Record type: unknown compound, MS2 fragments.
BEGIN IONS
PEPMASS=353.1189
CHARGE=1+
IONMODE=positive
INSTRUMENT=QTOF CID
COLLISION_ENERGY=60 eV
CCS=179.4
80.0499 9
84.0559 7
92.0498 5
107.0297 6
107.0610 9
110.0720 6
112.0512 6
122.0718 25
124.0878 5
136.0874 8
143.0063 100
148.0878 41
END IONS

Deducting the [M+H]+ adduct from the precursor gives 353.1189 - 1.0073 = 352.1116 Da.
Of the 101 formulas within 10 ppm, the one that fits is C16H18ClFN4O2 (+4.0 ppm, RDBE 9).
Which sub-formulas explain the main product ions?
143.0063 C7H5ClF+, loss of C9H14N4O2
136.0874 C7H10N3+, loss of C9H9ClFNO2
122.0718 C6H8N3+, loss of C10H11ClFNO2
107.0297 C7H4F+, loss of C9H15ClN4O2
92.0498 C6H6N+, loss of C10H13ClFN3O2
84.0559 C3H6N3+, loss of C13H13ClFNO2
80.0499 C5H6N+, loss of C11H13ClFN3O2
The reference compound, Cc1n[nH]c(C2CCC(CNC(=O)Cc3ccc(F)cc3Cl)O2)n1, has the formula C16H18ClFN4O2.
